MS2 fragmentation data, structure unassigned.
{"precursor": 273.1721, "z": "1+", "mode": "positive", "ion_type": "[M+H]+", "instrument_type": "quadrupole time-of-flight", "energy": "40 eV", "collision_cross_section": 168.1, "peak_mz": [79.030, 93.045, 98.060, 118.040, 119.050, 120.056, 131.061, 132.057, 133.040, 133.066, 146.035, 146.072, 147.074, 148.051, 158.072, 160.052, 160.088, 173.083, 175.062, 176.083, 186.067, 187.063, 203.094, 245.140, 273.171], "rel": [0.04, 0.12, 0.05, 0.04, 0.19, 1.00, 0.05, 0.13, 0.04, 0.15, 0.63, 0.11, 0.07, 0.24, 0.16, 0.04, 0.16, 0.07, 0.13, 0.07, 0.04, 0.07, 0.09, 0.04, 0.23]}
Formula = C15H20N4O
Smiles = CC(C)CCN(C(=O)c1cnc2cccnn12)C1CC1
